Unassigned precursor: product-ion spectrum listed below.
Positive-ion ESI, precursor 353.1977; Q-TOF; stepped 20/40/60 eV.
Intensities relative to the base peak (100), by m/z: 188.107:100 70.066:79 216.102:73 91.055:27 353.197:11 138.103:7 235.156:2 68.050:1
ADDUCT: [M+H]+
NEUTRAL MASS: 352.1899
DIAGNOSTIC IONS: 91.055 = benzyl/tropylium, 70.066 = pyrrolinium (proline/pyrrolidine immonium)
FORMULA: C20H24N4O2
RDBE: 11
GROUPS: amide; benzene ring; pyrrolidine; pyrazole
NAME: 2-phenyl-1-{2-[3-(1H-pyrazol-1-yl)pyrrolidine-1-carbonyl]pyrrolidin-1-yl}ethan-1-one
SMILES: O=C(C1CCCN1C(=O)Cc1ccccc1)N1CCC(n2cccn2)C1
